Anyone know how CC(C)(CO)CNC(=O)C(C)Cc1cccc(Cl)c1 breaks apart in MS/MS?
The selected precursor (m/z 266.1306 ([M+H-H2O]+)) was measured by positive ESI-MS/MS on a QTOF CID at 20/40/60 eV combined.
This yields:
266.131 38 C15H21ClNO+
181.041 5 C10H10ClO+
153.046 19 C9H10Cl+
125.015 100 C7H6Cl+
99.000 5
89.039 9 C7H5+
86.096 21 C5H12N+
